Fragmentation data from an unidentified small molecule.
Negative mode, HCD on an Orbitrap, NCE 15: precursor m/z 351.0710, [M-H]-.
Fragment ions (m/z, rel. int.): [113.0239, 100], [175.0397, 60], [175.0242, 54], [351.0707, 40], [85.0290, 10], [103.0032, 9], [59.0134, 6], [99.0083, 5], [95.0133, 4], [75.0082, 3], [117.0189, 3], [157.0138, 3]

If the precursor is [M-H]-, then M = 351.0710 + 1.0073 = 352.0783 Da.
Only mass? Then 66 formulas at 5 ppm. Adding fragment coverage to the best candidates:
C8H19F2N4O5PS +0.3 ppm, 100%
C10H17N4O8P -0.4 ppm, 100%
C14H18F2O6S -2.7 ppm, 100%
C16H16O9 -3.3 ppm, 100%
Fragment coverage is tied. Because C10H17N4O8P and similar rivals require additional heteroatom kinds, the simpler C16H16O9 is chosen (-3.3 ppm; RDBE 9).
Annotated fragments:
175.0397 C10H7O3-, loss of an anhydro-hexuronic acid (C6H8O6)
175.0242 C6H7O6-, loss of C10H8O3; glucuronate minus water
113.0239 C5H5O3-, loss of C11H10O6; hexuronic-acid or hexose ring fragment
103.0032 C3H3O4-, loss of C13H12O5
99.0083 C4H3O3-, loss of C12H12O6
85.0290 C4H5O2-, loss of C12H10O7
59.0134 C2H3O2-, loss of C14H12O7; acetate or sugar cross-ring ion
Cleavage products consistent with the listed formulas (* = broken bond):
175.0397 *Oc1ccc2c(C)cc(=O)oc2c1
175.0242 *C1OC(C(=O)O)C(O)C(O)C1O
103.0032 *OC(C(=O)O)C(*)O
Conclusion: 4-Methylumbelliferylglucuronide, C16H16O9, Cc1cc(=O)oc2cc(OC3OC(C(=O)O)C(O)C(O)C3O)ccc12.
Superclass/class: Phenylpropanoids and polyketides > Coumarins and derivatives > Coumarin glycosides
